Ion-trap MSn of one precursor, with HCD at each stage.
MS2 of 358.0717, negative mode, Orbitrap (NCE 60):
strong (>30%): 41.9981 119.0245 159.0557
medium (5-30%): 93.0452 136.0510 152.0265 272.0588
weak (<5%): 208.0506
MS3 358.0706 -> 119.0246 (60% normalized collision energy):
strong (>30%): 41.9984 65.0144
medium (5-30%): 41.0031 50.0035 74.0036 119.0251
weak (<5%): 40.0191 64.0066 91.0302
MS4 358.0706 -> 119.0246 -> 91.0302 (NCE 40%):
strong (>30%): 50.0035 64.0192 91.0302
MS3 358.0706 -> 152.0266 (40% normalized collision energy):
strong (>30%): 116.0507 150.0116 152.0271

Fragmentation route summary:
C16H13ClN5O3- -(C10H10ClN3O2)-> C6H3N2O- -(CO)-> C5H3N2-
C16H13ClN5O3- -(C8H6N4O3)-> C8H7ClN-
- Adduct: [M-H]-
- What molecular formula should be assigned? C16H14ClN5O3
- Tentative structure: NC(=O)c1ccc(NC(=O)c2ccc(Cl)c(N3CCNC3=O)c2)cn1
